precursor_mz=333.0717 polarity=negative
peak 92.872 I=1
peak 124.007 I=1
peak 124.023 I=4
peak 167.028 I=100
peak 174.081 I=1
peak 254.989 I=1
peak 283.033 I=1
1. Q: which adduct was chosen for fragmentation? [M-H]-
2. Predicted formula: C16H15FN2O3S
3. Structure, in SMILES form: O=C(NCC(C(=O)O)c1ccc(F)cc1)c1csc(C2CC2)n1
4. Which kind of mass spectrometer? Bruker timsTOF Pro 2
5. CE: 20/40/60 eV combined
6. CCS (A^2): 249.1
